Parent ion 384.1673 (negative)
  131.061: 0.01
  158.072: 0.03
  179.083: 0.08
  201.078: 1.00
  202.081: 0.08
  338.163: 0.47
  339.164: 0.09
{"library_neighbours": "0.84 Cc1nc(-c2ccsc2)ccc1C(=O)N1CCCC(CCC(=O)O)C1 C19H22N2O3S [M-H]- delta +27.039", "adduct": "[M+HCOO]-", "formula": "C18H21N5O2", "smiles": "O=C1CC2(NC(=O)Nc3cnn(-c4ccccc4)c3)CCCCC2N1", "instrument": "Bruker timsTOF Pro 2", "collision_energy": "stepped 20/40/60 eV", "ccs": "197.6"}
